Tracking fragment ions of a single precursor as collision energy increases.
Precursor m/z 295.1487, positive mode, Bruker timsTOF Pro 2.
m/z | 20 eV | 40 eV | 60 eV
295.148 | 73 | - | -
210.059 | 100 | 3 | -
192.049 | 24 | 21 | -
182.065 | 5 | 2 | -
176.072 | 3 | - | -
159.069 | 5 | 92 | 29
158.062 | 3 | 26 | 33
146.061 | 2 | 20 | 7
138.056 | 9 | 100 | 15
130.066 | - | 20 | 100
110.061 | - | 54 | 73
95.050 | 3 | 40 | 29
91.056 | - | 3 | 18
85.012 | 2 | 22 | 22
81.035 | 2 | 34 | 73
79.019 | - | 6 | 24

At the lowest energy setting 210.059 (C10H12NO2S+) is the base peak; at the highest, 130.066 (C9H8N+) is.
adduct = [M+H]+
fragments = 210.059 C10H12NO2S+; 192.049 C10H10NOS+; 159.069 C10H9NO+; 158.062 C10H8NO+; 146.061 C9H8NO+; 138.056 C7H8NO2+; 130.066 C9H8N+; 110.061 C6H8NO+
formula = C15H22N2O2S
smiles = O=C(NCC1CSC1)c1ccc(CN2CCCCC2)o1
